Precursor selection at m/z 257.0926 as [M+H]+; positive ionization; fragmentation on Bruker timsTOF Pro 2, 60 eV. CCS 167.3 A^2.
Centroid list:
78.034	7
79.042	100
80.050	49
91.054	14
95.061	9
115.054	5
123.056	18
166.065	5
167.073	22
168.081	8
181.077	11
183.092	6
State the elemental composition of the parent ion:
C14H13N2O3+
What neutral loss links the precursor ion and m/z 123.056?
C8H6O2
Characteristic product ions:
91.054 = benzyl/tropylium
What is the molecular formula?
C14H12N2O3
Any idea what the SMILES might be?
O=C(NC(C(=O)O)c1ccccc1)c1ccncc1
